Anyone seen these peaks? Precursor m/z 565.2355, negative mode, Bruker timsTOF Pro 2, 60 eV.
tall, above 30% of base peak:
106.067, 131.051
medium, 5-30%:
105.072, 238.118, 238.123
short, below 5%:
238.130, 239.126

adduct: [2M-H]-
formula: C17H17NO3
fragments: 238.123 C16H16NO-, 131.051 C9H7O-, 106.067 C7H8N-, 105.072 C8H9-
smiles: c1cc(C)ccc1CC(=O)Nc1cccc(CC(=O)O)c1
